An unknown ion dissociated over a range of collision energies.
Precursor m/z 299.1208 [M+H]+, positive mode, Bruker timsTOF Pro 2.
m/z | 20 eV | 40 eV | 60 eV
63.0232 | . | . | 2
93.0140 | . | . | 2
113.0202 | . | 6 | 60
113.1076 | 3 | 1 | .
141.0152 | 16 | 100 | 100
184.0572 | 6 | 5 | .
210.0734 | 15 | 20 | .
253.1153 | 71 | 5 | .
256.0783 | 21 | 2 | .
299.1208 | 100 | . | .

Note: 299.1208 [C14H17F2N2O3+] is the top peak at low CE, replaced by 141.0152 [C7H3F2O+] once the energy is high.
- Which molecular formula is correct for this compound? C14H16F2N2O3
- Candidate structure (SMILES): CC(C(=O)O)N1CCN(C(=O)c2c(F)cccc2F)CC1
- Title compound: 2-[4-(2,6-difluorobenzoyl)piperazin-1-yl]propanoic acid
